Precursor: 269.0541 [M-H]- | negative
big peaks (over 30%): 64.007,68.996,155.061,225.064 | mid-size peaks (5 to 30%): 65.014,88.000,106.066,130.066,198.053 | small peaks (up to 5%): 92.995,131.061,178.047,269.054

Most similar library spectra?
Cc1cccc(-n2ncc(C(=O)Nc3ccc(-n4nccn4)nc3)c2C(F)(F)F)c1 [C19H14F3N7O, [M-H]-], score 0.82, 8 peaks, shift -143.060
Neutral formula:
C12H9F3N2O2
Q: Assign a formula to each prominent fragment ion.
225.064 C11H8F3N2-; 155.061 C10H7N2-; 68.996 CF3-
Groups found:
carboxylic acid, benzene ring, pyrazole, trifluoromethyl
Canonical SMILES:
Cc1cccc(-n2ncc(C(=O)O)c2C(F)(F)F)c1
Instrument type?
Orbitrap ID-X, MSn scans merged into one pseudo-MS2
Collision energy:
NCE 15/20/40/60 merged
